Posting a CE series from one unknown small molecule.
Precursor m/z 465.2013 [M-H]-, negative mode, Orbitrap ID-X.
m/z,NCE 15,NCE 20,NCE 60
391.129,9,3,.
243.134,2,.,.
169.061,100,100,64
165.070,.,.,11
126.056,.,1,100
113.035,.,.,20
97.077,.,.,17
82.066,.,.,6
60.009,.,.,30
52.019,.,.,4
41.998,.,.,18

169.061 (C7H9N2O3-) dominates at low energy and 126.056 (C6H8NO2-) at high energy.
Fragments: 169.061 C7H9N2O3-, 165.070 C13H9-, 126.056 C6H8NO2-, 97.077 C5H9N2-, 60.009 CH2NO2-, 41.998 CNO-
Formula: C26H30N2O6
Smiles: CC(C)(C)OC(=O)NC1(C(=O)O)CCN(C(=O)OCC2c3ccccc3-c3ccccc32)CC1
